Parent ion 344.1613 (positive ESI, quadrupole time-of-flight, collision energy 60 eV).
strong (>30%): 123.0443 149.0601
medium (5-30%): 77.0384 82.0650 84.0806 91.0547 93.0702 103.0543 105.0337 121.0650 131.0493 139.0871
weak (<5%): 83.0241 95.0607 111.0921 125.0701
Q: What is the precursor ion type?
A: [M+H]+
Q: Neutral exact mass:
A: 343.1532
Q: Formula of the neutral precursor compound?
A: C18H21N3O4
Q: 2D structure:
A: Cc1noc(C2CCCN(C(=O)Cc3ccc4c(c3)OCCO4)C2)n1
